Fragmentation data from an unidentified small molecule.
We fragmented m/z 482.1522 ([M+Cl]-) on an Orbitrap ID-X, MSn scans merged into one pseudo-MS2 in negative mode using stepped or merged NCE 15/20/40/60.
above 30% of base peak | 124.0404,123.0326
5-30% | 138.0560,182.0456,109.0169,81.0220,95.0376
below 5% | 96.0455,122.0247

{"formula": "C22H29N3O5S", "groups": "amide, methoxy, tertiary amine, sulfonamide, benzene ring, piperazine", "smiles": "COc1cccc(OC)c1C(=O)NCCS(=O)(=O)N1CCN(Cc2ccccc2)CC1"}
